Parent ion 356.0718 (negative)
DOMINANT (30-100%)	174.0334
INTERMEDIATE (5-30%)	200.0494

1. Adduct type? [M-H]-
2. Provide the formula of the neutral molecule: C14H16FN3O5S
3. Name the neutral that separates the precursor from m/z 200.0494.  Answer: C7H5FO3
4. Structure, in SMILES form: Cc1cnn(C)c1S(=O)(=O)NCC(Oc1ccc(F)cc1)C(=O)O
5. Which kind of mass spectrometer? Orbitrap ID-X
6. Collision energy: NCE 30
